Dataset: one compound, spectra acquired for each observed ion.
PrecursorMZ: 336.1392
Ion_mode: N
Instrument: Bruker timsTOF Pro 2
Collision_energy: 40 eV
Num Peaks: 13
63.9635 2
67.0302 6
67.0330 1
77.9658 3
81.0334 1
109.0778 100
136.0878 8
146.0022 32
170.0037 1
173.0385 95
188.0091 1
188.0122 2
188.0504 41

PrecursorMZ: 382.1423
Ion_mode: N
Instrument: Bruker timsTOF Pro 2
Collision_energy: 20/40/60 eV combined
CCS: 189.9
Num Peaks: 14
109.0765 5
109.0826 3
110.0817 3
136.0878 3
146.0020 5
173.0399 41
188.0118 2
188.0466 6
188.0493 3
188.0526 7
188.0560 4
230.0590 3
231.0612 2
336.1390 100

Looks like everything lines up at 337.1465 from 336.1392 as [M-H]-, 337.1441 from 382.1423 as [M+HCOO]- neutral.
{"formula": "C16H23N3O3S", "fragments": "from the [M-H]- precursor, 173.0385 C6H9N2O2S-, 146.0022 C3H4N3O2S-, 109.0778 C6H9N2-, 67.0302 C3H3N2-", "name": "N-(1-hydroxy-3-phenylbutan-2-yl)-1-(propan-2-yl)-1H-imidazole-4-sulfonamide", "smiles": "CC(c1ccccc1)C(CO)NS(=O)(=O)c1cn(C(C)C)cn1"}
